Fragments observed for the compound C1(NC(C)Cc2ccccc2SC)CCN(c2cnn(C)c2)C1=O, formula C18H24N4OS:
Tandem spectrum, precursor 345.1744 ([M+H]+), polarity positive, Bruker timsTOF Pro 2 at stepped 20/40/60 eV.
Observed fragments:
strong (>30%): 135.027 [C8H7S+] 150.051 [C9H10S+] 165.074 [C10H13S+]
medium (5-30%): 117.071 [C9H9+] 137.041 [C8H9S+] 167.071 345.175 [C18H25N4OS+]
weak (<5%): 91.055 [C7H7+] 110.072 [C5H8N3+] 115.055 [C9H7+] 152.047 164.083 [C8H10N3O+] 181.109 [C8H13N4O+]
CCS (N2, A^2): 183.8
